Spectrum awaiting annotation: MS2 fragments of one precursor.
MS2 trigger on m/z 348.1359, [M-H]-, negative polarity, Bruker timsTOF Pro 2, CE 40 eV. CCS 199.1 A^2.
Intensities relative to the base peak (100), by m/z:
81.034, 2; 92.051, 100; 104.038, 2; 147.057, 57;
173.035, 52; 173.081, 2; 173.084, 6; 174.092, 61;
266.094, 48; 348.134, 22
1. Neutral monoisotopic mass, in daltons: 349.1426
2. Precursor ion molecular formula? C20H18N3O3-
3. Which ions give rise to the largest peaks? 174.092 C11H12NO-; 147.057 C8H7N2O-; 92.051 C6H6N-
4. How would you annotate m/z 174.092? C11H12NO-
5. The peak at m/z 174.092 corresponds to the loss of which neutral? C9H6N2O2
6. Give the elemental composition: C20H19N3O3
7. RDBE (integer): 13
8. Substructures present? amide, benzene ring
9. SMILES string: Cc1nc2cc(NC(=O)c3ccc(NC(=O)C4CC4C)cc3)ccc2o1
